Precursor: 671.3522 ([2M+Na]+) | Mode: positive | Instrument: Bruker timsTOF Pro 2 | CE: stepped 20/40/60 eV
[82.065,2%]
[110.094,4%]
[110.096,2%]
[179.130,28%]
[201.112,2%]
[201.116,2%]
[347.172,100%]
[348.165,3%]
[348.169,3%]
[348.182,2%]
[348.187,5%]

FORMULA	C16H20N8
GROUPS	tertiary amine; benzene ring; piperidine
SMILES	c1ccc(-n2nnnc2CN2CCCCC2Cn2cncn2)cc1
